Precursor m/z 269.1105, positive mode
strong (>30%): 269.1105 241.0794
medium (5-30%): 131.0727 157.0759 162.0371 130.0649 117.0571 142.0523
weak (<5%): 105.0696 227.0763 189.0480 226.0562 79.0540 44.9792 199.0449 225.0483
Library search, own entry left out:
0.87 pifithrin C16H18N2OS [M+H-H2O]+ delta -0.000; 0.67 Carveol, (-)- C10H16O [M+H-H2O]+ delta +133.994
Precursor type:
[M+H]+
Theoretical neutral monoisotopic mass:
268.1034
So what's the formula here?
C16H16N2S
What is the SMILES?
c1cc(C)ccc1-c1cn2c3c(sc2n1)CCCC3
Which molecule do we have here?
Pifithrin-Beta
MS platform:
Orbitrap ID-X, MSn scans merged into one pseudo-MS2
Which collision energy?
NCE 20/40/60 merged
